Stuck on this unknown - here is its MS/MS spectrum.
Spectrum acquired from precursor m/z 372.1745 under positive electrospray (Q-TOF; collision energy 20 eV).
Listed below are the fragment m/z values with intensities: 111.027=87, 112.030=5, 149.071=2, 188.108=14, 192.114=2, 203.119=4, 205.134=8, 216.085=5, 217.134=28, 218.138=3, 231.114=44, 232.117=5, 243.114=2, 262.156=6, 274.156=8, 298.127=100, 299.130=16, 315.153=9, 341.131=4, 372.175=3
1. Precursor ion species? [M+H]+
2. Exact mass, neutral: 371.1667
3. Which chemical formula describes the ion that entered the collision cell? C20H26N3O2S+
4. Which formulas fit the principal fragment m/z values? 274.156 C15H20N3O2+; 231.114 C13H15N2O2+; 205.134 C12H17N2O+; 188.108 C12H14NO+; 111.027 C6H7S+
5. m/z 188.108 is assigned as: C12H14NO+
6. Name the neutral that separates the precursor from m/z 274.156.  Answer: C5H6S
7. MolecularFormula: C20H25N3O2S
8. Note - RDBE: 10
9. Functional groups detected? amide; urea; benzene ring; thiophene
10. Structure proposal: Cc1ccsc1CN(C)C(=O)NCc1cccc(NC(=O)C2CCC2)c1
